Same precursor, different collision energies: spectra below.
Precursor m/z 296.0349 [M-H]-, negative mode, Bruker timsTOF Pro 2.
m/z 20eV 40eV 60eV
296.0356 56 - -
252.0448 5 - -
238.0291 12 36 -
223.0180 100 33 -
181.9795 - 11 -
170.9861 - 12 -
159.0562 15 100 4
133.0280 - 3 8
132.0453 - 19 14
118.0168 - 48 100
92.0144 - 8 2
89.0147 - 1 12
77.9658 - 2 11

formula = C11H11N3O5S
smiles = O=C(O)CNS(=O)(=O)c1cnc2onc(C3CC3)c2c1
